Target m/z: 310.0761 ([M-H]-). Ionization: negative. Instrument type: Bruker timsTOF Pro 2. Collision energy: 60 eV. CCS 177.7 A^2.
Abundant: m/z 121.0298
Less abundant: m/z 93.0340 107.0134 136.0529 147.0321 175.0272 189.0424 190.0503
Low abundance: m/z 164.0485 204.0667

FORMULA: C14H17NO5S
PRECURSOR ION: C14H16NO5S-
RDBE: 7
SMILES: COc1ccc(C(=O)NC2(C(=O)O)CCSC2)cc1OC
